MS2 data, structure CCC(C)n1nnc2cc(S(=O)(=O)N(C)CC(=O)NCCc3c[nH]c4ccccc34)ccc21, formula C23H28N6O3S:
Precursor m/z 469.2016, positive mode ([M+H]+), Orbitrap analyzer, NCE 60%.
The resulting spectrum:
above 30% of base peak: [144.0807]
5-30%: [90.0338	200.0126	238.0648]
below 5%: [44.0495	106.0287	117.0698	143.0730	182.0020	202.1089	225.0444]
